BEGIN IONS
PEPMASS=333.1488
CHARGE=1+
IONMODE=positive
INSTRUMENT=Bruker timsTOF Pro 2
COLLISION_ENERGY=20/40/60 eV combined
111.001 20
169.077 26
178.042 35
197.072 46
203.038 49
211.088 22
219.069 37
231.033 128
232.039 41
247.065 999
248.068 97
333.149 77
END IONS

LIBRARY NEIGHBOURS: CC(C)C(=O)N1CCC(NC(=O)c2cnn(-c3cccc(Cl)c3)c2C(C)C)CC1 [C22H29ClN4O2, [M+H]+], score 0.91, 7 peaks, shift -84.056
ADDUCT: [M+H]+
FORMULA: C17H21ClN4O
FRAGMENTS: 247.065 C13H12ClN2O+; 231.033 C12H8ClN2O+; 219.069 C12H12ClN2+; 203.038 C11H8ClN2+
SMILES: CC(C)c1c(C(=O)N2CCC(N)C2)cnn1-c1cccc(Cl)c1
NAME: (3S)-1-[1-(3-chlorophenyl)-5-(propan-2-yl)-1H-pyrazole-4-carbonyl]pyrrolidin-3-amine
